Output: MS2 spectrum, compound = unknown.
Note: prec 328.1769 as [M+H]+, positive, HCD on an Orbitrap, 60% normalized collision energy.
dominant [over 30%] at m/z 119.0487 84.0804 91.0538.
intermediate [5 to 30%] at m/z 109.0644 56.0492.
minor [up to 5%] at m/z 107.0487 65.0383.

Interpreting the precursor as [M+H]+ gives M = 328.1769 - 1.0073, i.e. 327.1696 Da.
Elemental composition C17H21N5O2 (+0.3 ppm, RDBE 10), picked from 14 formulas within 5 ppm.
Sub-formulas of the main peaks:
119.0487 C8H7O+, loss of C9H15N5O
109.0644 C7H9O+, loss of C10H13N5O
107.0487 C7H7O+, loss of C10H15N5O
91.0538 C7H7+, loss of C10H15N5O2
84.0804 C5H10N+, loss of C12H12N4O2; tetrahydropyridinium (piperidine type)
56.0492 C3H6N+, loss of C14H16N4O2
Pieces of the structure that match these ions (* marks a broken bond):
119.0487 *C(=O)c1ccccc1C
107.0487 *C(=O)c1ccccc1*
91.0538 *c1ccccc1C
84.0804 *C1CCCN(*)C1
What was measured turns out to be Cc1ccccc1C(=O)NCC(=O)N1CCCC(n2cncn2)C1, i.e. C17H21N5O2.
